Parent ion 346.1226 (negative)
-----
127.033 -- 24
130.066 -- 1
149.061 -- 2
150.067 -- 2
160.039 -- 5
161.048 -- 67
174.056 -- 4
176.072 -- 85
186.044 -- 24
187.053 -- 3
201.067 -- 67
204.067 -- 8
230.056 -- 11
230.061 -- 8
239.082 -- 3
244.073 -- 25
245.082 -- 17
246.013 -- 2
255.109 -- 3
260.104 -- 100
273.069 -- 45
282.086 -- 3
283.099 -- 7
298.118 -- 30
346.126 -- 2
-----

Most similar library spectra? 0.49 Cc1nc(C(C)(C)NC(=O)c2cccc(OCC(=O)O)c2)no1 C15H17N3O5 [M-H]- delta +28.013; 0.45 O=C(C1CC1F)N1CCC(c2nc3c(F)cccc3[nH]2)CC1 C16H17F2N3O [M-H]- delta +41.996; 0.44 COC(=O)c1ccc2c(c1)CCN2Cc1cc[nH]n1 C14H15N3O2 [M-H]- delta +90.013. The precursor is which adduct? [M-H]-. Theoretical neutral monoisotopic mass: 347.1304. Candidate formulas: C17H21N3O3S (-1.4 ppm), C17H18FN3O4 (+5.0 ppm), C14H20ClF2N5O (-7.4 ppm); 73 CHNOPSFCl formulas within 10 ppm. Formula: C17H21N3O3S. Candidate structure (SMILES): CCc1cnc(NC(=O)N2CCc3cc(OC)c(OC)cc3C2)s1. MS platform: Bruker timsTOF Pro 2. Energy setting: 40 eV. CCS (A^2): 261.6.
